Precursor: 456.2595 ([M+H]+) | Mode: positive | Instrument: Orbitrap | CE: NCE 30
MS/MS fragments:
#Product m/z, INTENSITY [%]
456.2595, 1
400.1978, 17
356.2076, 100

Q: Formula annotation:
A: C24H33N5O4
Q: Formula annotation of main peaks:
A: 400.1978 C20H26N5O4+, 356.2076 C19H26N5O2+
Q: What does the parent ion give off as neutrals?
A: C4H8 (butene) to 400.1978; C5H8O2 (a Boc group, as isobutene + CO2) to 356.2076
Q: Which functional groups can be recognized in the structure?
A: carboxylic acid; tertiary amine; carbamate; benzene ring; piperazine; pyrrolidine; pyrazole
Q: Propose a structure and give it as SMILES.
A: Cc1cc(N2CCN(C3CC(C(=O)O)N(C(=O)OC(C)(C)C)C3)CC2)n(-c2ccccc2)n1
